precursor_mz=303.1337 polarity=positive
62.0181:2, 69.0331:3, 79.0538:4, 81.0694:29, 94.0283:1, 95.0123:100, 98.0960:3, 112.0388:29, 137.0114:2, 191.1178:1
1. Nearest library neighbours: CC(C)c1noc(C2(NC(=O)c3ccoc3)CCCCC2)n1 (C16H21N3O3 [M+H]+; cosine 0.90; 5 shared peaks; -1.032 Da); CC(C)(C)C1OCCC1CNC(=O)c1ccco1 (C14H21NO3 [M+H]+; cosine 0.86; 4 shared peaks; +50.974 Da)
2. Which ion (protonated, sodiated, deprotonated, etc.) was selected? [M+H]+
3. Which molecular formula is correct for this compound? C16H18N2O4
4. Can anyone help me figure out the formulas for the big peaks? 112.0388 C5H6NO2+; 95.0123 C5H3O2+; 81.0694 C6H9+
5. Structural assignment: O=C(NC1CCCCC1NC(=O)c1ccco1)c1ccco1
6. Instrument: Orbitrap ID-X
7. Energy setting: 60% (normalized)
